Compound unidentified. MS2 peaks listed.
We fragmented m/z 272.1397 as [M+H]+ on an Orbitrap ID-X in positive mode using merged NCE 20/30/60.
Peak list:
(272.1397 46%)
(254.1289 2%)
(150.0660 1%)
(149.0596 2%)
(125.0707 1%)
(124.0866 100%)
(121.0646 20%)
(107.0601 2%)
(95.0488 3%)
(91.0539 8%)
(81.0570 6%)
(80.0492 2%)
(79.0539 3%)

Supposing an [M+H]+ ion, M works out to 272.1397 - 1.0073 = 271.1324 Da.
Entry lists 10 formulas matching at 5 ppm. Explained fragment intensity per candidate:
C8H17N9S -1.3 ppm, 81%
C15H17N3O2 +1.3 ppm, 100%
C12H18FN3O3 -2.9 ppm, 100%
C10H18ClN7 +4.4 ppm, 83%
C13H22NO3P -4.8 ppm, 29%
Rather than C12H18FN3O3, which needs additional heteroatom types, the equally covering C15H17N3O2 is selected (+1.3 ppm, RDBE 9).
Top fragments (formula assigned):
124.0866 C6H10N3+, loss of C9H8O2
121.0646 C8H9O+, loss of C7H9N3O
95.0488 C6H7O+, loss of C9H11N3O
91.0539 C7H7+, loss of C8H11N3O2; benzyl/tropylium
Compound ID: N-(5,6-dimethylpyridazin-3-yl)-2-(3-methoxyphenyl)acetamide; molecular formula C15H17N3O2; SMILES COc1cccc(CC(=O)Nc2cc(C)c(C)nn2)c1
